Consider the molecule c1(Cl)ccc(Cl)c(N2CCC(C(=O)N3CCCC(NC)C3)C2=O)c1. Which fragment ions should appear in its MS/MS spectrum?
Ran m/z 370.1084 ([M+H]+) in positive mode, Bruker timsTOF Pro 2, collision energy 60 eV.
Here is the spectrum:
84.0813 / 100
110.0609 / 9
164.0274 / 25
171.9725 / 43
200.0036 / 13
221.0250 / 11
227.9983 / 22
255.9933 / 72
